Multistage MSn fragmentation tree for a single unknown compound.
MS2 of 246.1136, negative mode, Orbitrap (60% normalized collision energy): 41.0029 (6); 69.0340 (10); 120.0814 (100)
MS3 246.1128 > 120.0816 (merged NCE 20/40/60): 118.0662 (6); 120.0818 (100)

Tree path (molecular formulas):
C14H16NO3- -(C6H6O3)-> C8H10N-
- Ion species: [M-H]-
- Provide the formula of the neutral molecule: C14H17NO3
- Putative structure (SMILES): c1cc(N2CC(C(=O)O)CCC2=O)cc(C)c1C
